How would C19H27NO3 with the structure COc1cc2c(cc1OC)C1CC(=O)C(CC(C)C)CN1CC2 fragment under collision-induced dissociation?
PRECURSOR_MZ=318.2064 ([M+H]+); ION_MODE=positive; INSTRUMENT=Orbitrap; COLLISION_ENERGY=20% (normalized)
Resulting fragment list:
above 30% of base peak	318.207
5-30%	220.134
below 5%	165.091; 206.118; 276.196
